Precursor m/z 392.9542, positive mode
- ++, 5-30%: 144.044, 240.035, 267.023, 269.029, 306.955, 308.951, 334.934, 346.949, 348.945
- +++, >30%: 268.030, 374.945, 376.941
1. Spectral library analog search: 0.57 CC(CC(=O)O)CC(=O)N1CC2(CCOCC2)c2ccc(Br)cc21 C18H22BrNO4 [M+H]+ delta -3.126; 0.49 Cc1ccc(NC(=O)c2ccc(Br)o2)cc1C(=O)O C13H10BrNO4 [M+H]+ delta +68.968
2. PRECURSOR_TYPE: [M+H]+
3. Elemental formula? C15H9BrN2O4S
4. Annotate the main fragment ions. 374.945 C15H8BrN2O3S+; 346.949 C14H8BrN2O2S+; 268.030 C14H8N2O2S+; 267.023 C14H7N2O2S+
5. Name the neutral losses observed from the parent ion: H2O (water) to 374.945; CH2O2 (formic acid (or H2O + CO)) to 346.949
6. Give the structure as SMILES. O=C(O)c1cc(C=Cc2nc3sc(Br)cc3c(=O)[nH]2)ccc1O
7. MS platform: Bruker timsTOF Pro 2
8. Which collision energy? 40 eV
9. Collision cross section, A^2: 176.0
